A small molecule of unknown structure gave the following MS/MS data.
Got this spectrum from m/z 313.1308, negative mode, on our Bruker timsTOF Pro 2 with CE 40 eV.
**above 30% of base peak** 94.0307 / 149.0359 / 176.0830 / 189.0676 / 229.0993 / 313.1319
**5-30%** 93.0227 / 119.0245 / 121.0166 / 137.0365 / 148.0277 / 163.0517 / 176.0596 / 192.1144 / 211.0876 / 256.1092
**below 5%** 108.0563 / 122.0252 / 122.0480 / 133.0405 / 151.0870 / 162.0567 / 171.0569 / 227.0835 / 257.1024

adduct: [M-H]-
formula: C16H18N4O3
groups: amide, phenol, pyridine, pyrrolidine
smiles: C1N(C(=O)c2cccnc2O)CC2CCCC12c1nc(C)no1
